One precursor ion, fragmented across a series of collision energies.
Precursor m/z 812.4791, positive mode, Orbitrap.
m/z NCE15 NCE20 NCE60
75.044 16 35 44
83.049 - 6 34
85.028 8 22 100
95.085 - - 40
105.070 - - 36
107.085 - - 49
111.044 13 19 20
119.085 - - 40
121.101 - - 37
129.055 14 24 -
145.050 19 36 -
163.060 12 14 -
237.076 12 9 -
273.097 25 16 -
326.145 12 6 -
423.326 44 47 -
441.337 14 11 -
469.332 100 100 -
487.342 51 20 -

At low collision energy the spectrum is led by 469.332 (C30H45O4+); at high energy, 85.028 (C4H5O2+) takes over.
1. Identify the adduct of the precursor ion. [M+NH4]+
2. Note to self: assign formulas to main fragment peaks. 487.342 C30H47O5+; 469.332 C30H45O4+; 441.337 C29H45O3+; 423.326 C29H43O2+; 273.097 C12H17O7+; 237.076 C12H13O5+; 163.060 C6H11O5+; 145.050 C6H9O4+
3. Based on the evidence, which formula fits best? C42H66O14
4. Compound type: Lipids and lipid-like molecules > Prenol lipids > Terpene glycosides
5. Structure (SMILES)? CC1CCC2(C(=O)O)CCC3(C(=O)O)C(=CCC4C5(C)CCC(OC6OC(C)C(O)C(OC7OC(CO)C(O)C(O)C7O)C6O)C(C)(C)C5CCC43C)C2C1C
6. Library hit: Quinovic acid glycoside 2
